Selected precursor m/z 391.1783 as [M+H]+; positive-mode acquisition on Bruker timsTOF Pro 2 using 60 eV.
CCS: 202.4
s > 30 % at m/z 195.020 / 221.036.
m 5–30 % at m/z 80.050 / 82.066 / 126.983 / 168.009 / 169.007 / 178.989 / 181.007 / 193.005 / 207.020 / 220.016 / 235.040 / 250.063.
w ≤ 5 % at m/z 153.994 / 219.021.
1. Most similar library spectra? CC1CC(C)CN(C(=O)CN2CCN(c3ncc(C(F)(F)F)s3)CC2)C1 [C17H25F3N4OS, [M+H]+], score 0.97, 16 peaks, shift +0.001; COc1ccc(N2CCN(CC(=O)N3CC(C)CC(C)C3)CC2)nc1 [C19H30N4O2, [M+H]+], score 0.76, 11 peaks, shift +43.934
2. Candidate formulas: C17H25F3N4OS (+2.3 ppm), C19H26ClF3N2O (+6.3 ppm), C16H24F6N2O2 (-8.1 ppm), C22H25ClF2N2 (+9.2 ppm); 110 CHNOPSFCl formulas within 10 ppm
3. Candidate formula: C17H25F3N4OS
4. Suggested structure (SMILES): CC1CCC(NC(=O)CN2CCN(c3ncc(C(F)(F)F)s3)CC2)CC1
